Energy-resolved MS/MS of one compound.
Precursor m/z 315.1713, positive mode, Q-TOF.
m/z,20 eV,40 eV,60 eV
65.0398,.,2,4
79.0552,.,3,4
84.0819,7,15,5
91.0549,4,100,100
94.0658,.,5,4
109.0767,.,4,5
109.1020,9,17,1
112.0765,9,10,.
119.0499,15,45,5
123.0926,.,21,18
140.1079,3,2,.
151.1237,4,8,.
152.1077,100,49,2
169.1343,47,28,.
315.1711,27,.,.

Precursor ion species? [M+H]+. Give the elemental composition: C18H22N2O3. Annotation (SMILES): CC(C)(C)C1OCCC1c1noc(C2Cc3ccccc3O2)n1.
